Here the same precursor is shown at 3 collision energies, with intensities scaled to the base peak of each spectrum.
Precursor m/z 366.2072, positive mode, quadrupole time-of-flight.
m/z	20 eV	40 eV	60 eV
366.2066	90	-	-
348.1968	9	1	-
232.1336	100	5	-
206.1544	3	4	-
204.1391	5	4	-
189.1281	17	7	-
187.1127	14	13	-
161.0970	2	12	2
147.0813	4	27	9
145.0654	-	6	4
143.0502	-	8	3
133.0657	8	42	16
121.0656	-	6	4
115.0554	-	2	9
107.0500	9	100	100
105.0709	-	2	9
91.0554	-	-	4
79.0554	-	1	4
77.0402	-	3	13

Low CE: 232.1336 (C14H18NO2+) most intense. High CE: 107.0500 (C7H7O+) most intense.
{"adduct": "[M+H]+", "fragments": "232.1336 C14H18NO2+, 189.1281 C13H17O+, 187.1127 C13H15O+, 161.0970 C11H13O+, 147.0813 C10H11O+, 133.0657 C9H9O+, 107.0500 C7H7O+, 77.0402 C6H5+", "formula": "C23H27NO3", "smiles": "O=C(N1CCC(CCc2ccc(O)cc2)CC1)C1(O)Cc2ccccc2C1"}
